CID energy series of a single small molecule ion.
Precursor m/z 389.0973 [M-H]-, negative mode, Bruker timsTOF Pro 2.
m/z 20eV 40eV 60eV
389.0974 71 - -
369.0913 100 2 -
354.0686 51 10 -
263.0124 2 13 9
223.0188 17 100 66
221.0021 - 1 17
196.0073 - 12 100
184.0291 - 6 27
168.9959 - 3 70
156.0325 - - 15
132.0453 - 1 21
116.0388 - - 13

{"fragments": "369.0913 C19H17N2O4S-, 354.0686 C18H14N2O4S-, 263.0124 C11H7N2O4S-, 221.0021 C9H5N2O3S-, 168.9959 C7H5O3S-, 116.0388 C4H5FN2O-", "formula": "C19H19FN2O4S", "smiles": "COc1cc(Cc2noc(C(F)Cc3ccccc3)n2)ccc1S(C)(=O)=O"}
